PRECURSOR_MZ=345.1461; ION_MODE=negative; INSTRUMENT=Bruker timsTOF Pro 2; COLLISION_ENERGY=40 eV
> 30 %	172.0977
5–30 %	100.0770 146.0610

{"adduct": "[M-H]-", "neutral_mass": "346.1529", "formula": "C18H22N2O5", "fragments": "172.0977 C8H14NO3-; 146.0610 C9H8NO-; 100.0770 C5H10NO-", "smiles": "O=C(O)CCN(C(=O)C1CNC(=O)c2ccccc21)C1CCOCC1", "name": "3-[N-(oxan-4-yl)-1-(1-oxo-1,2,3,4-tetrahydroisoquinolin-4-yl)formamido]propanoic acid"}
